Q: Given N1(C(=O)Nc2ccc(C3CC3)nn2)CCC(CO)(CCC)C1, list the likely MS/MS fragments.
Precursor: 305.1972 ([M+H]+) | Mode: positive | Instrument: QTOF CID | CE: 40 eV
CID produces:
<MZ>67.0547 81.0702 92.0498 97.1017 109.1015 119.0610 126.1280 127.1121 136.0872 144.1387 162.0665 170.1179</MZ>
<RelativeIntensity>6 5 5 5 12 6 12 5 11 21 100 4</RelativeIntensity>
CCS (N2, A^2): 181.1
